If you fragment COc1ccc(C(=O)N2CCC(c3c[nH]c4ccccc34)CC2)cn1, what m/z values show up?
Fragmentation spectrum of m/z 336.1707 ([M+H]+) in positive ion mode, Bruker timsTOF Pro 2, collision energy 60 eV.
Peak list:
{78.035 / 10.7 "C5H4N+"; 79.018 / 2.8 "C5H3O+"; 80.051 / 11.1 "C5H6N+"; 81.035 / 4.6 "C5H5O+"; 93.021 / 23.5 "C5H3NO+"; 95.013 / 53.3; 106.029 / 6.8 "C6H4NO+"; 108.045 / 57.0 "C6H6NO+"; 122.025 / 5.3 "C6H4NO2+"; 129.070 / 4.5 "C10H9+"; 130.066 / 11.6 "C9H8N+"; 136.040 / 100.0 "C7H6NO2+"; 138.056 / 8.9 "C7H8NO2+"; 143.074 / 12.2 "C10H9N+"; 154.066 / 2.3 "C11H8N+"; 156.081 / 7.9 "C11H10N+"; 168.081 / 2.9 "C12H10N+"; 199.087 / 2.3 "C12H11N2O+"}
Collision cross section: 186.9
